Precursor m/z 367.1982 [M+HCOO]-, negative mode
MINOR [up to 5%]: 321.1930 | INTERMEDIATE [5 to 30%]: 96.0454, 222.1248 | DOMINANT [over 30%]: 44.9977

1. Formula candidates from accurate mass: C14H28F2N4S (-0.9 ppm), C16H26N4O3 (-1.5 ppm), C10H27N8O2P (+1.7 ppm), C15H30O7 (+2.6 ppm), C9H23FN10O2 (+3.3 ppm); 9 CHNOPSFCl formulas within 5 ppm
2. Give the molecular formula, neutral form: C16H26N4O3
3. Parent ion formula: C17H27N4O5-
4. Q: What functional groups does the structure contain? amide; urea; piperidine
5. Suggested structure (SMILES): Cc1cc(CC(=O)NC2CCN(C(=O)NC(C)(C)C)CC2)no1
6. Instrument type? Orbitrap ID-X, MSn scans merged into one pseudo-MS2
7. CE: NCE 15/20/40/60 merged
